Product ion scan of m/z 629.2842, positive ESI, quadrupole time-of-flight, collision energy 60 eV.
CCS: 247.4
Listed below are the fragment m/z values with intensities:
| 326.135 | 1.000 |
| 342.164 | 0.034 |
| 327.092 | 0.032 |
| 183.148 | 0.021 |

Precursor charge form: [2M+Na]+
Theoretical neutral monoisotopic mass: 303.1471
Predicted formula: C17H21NO4
